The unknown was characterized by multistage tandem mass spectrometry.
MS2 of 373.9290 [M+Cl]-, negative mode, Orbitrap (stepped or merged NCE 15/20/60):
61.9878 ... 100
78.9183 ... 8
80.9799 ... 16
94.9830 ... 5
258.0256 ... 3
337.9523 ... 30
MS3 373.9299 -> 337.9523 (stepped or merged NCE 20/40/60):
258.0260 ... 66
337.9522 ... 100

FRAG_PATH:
C10H14BrClNO3S2- -(ClH)-> C10H13BrNO3S2-
1. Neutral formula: C10H14BrNO3S2
2. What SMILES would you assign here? O=S(=O)(NCC1CCOCC1)c1ccc(Br)s1
